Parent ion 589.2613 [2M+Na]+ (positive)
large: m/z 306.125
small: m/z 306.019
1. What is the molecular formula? C13H21N3O2S
2. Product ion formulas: 306.125 C13H21N3NaO2S+
3. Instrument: Bruker timsTOF Pro 2
4. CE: 20 eV
5. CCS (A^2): 235.2
